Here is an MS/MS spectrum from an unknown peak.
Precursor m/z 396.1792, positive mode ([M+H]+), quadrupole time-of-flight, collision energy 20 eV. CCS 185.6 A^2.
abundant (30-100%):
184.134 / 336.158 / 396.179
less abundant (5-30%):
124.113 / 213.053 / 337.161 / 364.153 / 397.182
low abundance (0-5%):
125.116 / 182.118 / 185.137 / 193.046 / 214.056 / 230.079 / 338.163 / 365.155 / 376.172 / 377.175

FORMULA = C21H24F3NO3
SMILES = COC(=O)C1CC2CCCCC2N1C(=O)C1CC1c1ccccc1C(F)(F)F
